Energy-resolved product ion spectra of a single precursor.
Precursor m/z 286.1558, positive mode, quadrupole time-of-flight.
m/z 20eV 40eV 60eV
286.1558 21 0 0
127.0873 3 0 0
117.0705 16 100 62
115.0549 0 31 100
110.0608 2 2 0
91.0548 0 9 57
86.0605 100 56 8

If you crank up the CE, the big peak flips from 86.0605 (C4H8NO+) to 115.0549 (C9H7+).
ADDUCT	[M+H]+
FRAGMENTS	117.0705 C9H9+; 115.0549 C9H7+; 91.0548 C7H7+; 86.0605 C4H8NO+
FORMULA	C16H19N3O2
SMILES	c1ccc2c(c1)CC(NC(=O)Nc1c(C)noc1CC)C2
